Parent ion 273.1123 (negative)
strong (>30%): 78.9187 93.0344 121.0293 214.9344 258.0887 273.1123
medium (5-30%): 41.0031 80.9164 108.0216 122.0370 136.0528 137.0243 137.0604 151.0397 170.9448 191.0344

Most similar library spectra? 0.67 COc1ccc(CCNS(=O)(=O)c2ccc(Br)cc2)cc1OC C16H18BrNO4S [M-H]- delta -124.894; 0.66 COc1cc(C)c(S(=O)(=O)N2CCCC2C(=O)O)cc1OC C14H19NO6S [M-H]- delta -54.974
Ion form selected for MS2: [M-H]-
MONOISOTOPIC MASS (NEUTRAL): 274.1205
What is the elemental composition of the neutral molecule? C16H18O4
Which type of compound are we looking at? Phenylpropanoids and polyketides > Stilbenes
How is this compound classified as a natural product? Shikimates and Phenylpropanoids / Stilbenoids
What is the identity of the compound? Gigantol
Propose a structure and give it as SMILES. O(C)c1cc(O)cc(CCc2ccc(OC)c(O)c2)c1
Instrument: Orbitrap ID-X, MSn scans merged into one pseudo-MS2
Which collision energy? stepped or merged NCE 20/30/40/60
